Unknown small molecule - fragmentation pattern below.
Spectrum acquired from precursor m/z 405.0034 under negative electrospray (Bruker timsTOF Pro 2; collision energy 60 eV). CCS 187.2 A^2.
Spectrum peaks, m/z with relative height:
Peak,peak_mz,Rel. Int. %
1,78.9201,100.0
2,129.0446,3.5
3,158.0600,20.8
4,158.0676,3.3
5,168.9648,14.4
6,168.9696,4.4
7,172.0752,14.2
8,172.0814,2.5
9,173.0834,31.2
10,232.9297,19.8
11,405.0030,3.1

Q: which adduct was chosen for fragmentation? [M-H]-
Which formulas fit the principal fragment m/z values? 232.9297 C7H6BrO2S-; 173.0834 C9H9N4-; 168.9648 C7H6Br-; 78.9201 Br-
Assignment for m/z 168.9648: C7H6Br-
Give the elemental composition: C16H15BrN4O2S
Double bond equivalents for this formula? 11
Groups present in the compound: aniline nitrogen; sulfonamide; benzene ring; pyridine; pyrazole; aryl bromide
Elucidated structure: Cc1cc(S(=O)(=O)Nc2cc(-c3ccncc3)nn2C)ccc1Br
